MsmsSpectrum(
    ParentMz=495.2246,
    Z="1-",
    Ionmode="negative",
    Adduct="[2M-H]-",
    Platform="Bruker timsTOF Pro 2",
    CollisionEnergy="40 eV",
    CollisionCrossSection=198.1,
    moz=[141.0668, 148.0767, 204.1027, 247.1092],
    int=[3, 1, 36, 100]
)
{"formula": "C13H16N2O3", "fragments": "247.1092 C13H15N2O3-, 204.1027 C12H14NO2-, 141.0668 C6H9N2O2-", "smiles": "CC1NC(=O)N(Cc2cccc(O)c2)C(=O)C1C", "name": "3-[(3-hydroxyphenyl)methyl]-5,6-dimethyl-1,3-diazinane-2,4-dione"}
